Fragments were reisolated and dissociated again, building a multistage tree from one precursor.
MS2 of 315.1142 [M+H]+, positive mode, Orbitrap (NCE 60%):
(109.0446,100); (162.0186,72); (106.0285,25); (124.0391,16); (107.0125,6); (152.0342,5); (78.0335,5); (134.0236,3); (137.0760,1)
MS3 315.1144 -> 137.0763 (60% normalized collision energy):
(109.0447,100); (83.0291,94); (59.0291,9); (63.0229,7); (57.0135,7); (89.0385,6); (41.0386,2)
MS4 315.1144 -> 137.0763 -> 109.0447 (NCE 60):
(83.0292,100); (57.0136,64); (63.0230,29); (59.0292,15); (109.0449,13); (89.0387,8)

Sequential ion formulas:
C17H16FN2O3+ -(C8H6N2O3)-> C9H10F+ -(C2H4)-> C7H6F+
Molecular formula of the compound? C17H15FN2O3. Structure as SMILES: c1(=O)[nH]c2cccc(C(=O)NCC(C)c3cccc(F)c3)c2o1.
